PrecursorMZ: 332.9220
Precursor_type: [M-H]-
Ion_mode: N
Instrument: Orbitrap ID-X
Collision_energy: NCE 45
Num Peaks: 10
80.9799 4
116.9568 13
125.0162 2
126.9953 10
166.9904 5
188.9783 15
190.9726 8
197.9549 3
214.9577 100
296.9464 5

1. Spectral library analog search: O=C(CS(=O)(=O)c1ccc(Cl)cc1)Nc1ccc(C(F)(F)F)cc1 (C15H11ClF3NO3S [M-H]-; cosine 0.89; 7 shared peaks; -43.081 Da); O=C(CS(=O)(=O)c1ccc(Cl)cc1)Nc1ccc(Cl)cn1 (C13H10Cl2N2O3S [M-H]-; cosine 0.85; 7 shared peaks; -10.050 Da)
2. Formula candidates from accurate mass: C12H8Cl2O3S2 (+0.3 ppm), C9HF6O3PS (+1.4 ppm), C13HCl2FN4S (+2.9 ppm); 28 CHNOPSFCl formulas within 5 ppm
3. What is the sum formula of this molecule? C12H8Cl2O3S2
4. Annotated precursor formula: C12H7Cl2O3S2-
5. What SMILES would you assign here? O=C(CS(=O)(=O)c1ccc(Cl)cc1)c1ccc(Cl)s1
